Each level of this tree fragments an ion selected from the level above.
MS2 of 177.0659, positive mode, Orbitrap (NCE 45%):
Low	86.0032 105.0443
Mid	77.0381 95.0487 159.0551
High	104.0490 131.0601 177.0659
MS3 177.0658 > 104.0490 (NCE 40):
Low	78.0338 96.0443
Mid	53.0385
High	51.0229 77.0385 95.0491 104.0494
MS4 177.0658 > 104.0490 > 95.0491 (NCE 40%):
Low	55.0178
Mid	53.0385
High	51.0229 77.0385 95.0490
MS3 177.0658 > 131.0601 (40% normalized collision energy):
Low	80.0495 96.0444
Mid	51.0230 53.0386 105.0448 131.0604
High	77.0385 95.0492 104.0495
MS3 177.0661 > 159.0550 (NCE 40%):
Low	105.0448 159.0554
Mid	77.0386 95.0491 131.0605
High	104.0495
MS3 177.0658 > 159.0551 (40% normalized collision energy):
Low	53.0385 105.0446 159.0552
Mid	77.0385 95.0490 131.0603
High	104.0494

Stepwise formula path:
C9H9N2O2+ -(CH2O2)-> C8H7N2+
C9H9N2O2+ -(H2O)-> C9H7N2O+
C9H9N2O2+ -(H2O)-> C9H7N2O+
PRECURSOR_TYPE:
[M+H]+
Write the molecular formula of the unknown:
C9H8N2O2
Structure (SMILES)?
Cc1cc(C(=O)O)c2[nH]ncc2c1
